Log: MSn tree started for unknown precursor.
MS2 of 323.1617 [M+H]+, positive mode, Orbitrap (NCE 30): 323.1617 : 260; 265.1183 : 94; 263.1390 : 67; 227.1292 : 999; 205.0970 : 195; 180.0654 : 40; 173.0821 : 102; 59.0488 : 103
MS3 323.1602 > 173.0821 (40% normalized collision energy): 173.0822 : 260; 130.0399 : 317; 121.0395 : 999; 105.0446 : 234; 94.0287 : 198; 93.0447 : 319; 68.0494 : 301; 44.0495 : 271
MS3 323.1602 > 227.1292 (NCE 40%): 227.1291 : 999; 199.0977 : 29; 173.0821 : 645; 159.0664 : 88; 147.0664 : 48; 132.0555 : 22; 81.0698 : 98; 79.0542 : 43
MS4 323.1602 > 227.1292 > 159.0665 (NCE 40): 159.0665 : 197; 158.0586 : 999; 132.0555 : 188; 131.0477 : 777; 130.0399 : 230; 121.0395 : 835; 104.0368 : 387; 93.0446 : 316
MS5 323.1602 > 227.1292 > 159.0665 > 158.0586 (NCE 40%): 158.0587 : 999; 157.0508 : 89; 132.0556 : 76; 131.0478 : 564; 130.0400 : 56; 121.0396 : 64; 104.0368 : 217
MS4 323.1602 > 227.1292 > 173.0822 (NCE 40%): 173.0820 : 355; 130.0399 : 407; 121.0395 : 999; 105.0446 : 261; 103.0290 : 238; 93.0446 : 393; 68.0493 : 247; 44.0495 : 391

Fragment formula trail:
C17H19N6O+ -(C8H10N2O)-> C9H9N4+
C17H19N6O+ -(C4H4N2O)-> C13H15N4+ -(C5H8)-> C8H7N4+ -(H)-> C8H6N4+
C17H19N6O+ -(C4H4N2O)-> C13H15N4+ -(C4H6)-> C9H9N4+
Q: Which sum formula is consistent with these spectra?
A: C17H18N6O
Q: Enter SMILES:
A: c1cnc(OCC2CCCN(c3ncnc4ncccc34)C2)nc1
